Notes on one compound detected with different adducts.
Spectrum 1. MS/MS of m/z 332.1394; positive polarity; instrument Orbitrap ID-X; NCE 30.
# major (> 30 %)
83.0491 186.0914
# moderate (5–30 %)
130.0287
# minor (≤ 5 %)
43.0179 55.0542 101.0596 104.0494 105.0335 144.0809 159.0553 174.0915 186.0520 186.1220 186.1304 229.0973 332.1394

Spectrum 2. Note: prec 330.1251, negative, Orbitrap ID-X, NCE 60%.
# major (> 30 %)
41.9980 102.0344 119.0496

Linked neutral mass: 331.1321 from 332.1394 as [M+H]+; 331.1324 from 330.1251 as [M-H]-
Which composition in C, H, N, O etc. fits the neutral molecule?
C20H17N3O2
Q: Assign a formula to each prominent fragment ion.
from the [M+H]+ precursor, 229.0973 C13H13N2O2+, 186.0914 C12H12NO+, 130.0287 C8H4NO+, 104.0494 C7H6N+
Tentative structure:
Cc1oc(-c2ccccc2)nc1CCNC(=O)c1cccc(C#N)c1
